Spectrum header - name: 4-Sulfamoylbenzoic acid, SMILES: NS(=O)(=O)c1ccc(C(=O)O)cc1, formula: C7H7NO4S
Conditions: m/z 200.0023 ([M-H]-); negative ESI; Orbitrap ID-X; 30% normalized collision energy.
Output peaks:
# > 30 %
79.9809,156.0122
# ≤ 5 %
139.9935
